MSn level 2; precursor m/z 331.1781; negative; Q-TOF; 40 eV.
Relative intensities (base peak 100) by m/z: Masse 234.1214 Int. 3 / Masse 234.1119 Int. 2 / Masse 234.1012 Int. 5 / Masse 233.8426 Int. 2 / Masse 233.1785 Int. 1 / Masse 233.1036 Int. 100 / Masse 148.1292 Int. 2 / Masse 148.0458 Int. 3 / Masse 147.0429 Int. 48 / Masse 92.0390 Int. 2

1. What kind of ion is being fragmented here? [M-H]-
2. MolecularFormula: C17H24N4O3
3. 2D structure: CCC(C)Cc1nc(-c2cc(CN3CCOCC3)c[nH]c2=O)no1
